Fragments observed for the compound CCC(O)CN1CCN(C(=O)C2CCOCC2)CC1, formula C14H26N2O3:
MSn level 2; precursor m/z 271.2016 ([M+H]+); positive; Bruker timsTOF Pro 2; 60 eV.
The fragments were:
|mass/charge|rel. int.|label|
|:-:|:-:|:-:|
|65.039|223|C5H5+|
|67.054|999|C5H7+|
|70.066|548|C4H8N+|
|72.080|143|C4H10N+|
|77.038|59|C6H5+|
|82.066|162|C5H8N+|
|83.061|199|C4H7N2+|
|84.069|556|C4H8N2+|
|85.066|255|C5H9O+|
|87.092|254|C4H11N2+|
|95.050|59|C6H7O+|
|97.076|69|C5H9N2+|
|98.097|346|C6H12N+|
|99.092|229|C5H11N2+|
|110.083|182|C6H10N2+|
|112.112|110|C7H14N+|
|136.075|103|C8H10NO+|
|141.139|387|C8H17N2+|
|150.092|78|C9H12NO+|
|182.120|97||
Ion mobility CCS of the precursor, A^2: 171.5
